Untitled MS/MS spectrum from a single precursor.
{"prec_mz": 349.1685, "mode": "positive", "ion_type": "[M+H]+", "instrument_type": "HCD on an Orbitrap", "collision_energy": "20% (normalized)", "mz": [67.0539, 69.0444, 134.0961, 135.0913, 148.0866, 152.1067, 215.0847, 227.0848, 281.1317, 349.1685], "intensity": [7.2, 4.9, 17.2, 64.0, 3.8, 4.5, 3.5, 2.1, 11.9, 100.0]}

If [M+H]+ is correct, the neutral compound is 349.1685 - 1.0073 = 348.1612 Da.
Only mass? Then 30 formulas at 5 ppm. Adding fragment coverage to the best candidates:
C17H24N4O2S -2.2 ppm, 100%
C15H18F2N8 -2.9 ppm, 96%
C10H24N10S2 -4.2 ppm, 96%
Taking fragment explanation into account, C17H24N4O2S ranks highest (-2.2 ppm; RDBE 8).
Given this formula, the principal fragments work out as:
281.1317 C14H21N2O2S+, loss of C3H4N2
215.0847 C9H15N2O2S+, loss of C8H10N2
148.0866 C8H10N3+, loss of C9H15NO2S
135.0913 C8H11N2+, loss of C9H14N2O2S
134.0961 C9H12N+, loss of C8H13N3O2S
69.0444 C3H5N2+, loss of C14H20N2O2S
67.0539 C5H7+, loss of C12H18N4O2S
Proposed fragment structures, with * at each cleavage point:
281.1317 *CC1CC(NS(=O)(=O)c2ccc(C)c(N(C)C)c2)C1
215.0847 *NS(=O)(=O)c1ccc(C)c(N(C)C)c1
148.0866 *NC1CC(Cn2cccn2)C1
135.0913 *C1CC(Cn2cccn2)C1
The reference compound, Cc1ccc(S(=O)(=O)NC2CC(Cn3cccn3)C2)cc1N(C)C, has the formula C17H24N4O2S.
